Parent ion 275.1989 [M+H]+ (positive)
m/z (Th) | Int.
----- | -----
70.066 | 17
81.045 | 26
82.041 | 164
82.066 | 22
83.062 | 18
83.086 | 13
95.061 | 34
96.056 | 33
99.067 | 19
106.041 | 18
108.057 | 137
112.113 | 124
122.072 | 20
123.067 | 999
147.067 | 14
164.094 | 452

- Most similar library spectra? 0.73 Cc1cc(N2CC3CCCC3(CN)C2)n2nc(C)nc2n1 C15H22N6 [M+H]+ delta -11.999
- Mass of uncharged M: 274.1906
- State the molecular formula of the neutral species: C14H22N6
- Annotated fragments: 164.094 C7H10N5+; 112.113 C7H14N+
- Molecular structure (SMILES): N1CCC(C(C)Nc2cc(C)nc3nc(C)nn23)CC1
- Instrument: Bruker timsTOF Pro 2
- Which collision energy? 60 eV
